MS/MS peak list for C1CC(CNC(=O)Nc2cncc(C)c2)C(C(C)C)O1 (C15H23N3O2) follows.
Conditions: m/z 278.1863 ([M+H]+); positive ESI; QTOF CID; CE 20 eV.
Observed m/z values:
major (>30%): 278.1871 [C15H24N3O2+] 135.0561 [C7H7N2O+] | moderate (5-30%): 144.1389 [C8H18NO+] 109.0767 [C6H9N2+] 152.0825 [C7H10N3O+] 109.1014 [C8H13+] | minor (<5%): 164.0831 [C8H10N3O+] 127.1126 [C8H15O+]
